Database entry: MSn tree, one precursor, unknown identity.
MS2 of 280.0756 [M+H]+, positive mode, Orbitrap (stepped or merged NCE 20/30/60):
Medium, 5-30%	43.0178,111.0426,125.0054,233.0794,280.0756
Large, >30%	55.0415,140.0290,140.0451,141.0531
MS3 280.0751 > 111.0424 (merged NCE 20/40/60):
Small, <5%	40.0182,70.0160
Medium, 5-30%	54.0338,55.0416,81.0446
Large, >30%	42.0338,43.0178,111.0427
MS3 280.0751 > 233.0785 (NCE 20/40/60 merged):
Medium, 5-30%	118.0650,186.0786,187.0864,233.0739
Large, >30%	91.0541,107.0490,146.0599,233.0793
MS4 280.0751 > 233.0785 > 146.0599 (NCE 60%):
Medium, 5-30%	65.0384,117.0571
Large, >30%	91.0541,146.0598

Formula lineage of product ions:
C12H14N3O3S+ -(C8H9O2S)-> C4H5N3O+
C12H14N3O3S+ -(CH3S)-> C11H11N3O3+
Candidate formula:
C12H13N3O3S
Library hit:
Fexinidazole
Structure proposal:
CSc1ccc(OCc2ncc([N+](=O)[O-])n2C)cc1
